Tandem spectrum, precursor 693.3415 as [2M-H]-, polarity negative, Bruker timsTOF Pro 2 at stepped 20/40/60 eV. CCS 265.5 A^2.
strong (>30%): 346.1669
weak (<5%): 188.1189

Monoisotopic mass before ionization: 347.1746
From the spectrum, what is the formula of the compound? C20H21N5O
Propose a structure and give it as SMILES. N#Cc1ccc(C(=O)N2CC(c3nc(C4CC4)n[nH]3)C(C3CC3)C2)cc1
